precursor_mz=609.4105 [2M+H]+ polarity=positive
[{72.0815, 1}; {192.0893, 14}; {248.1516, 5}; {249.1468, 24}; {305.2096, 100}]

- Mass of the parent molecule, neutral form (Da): 304.2012
- What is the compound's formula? C15H24N6O
- Resolved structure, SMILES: CN1CCCN(c2nc3c(cnn3C(C)(C)C)c(=O)[nH]2)CC1
- MS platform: Bruker timsTOF Pro 2
- Which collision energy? stepped 20/40/60 eV
- CCS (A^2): 233.1
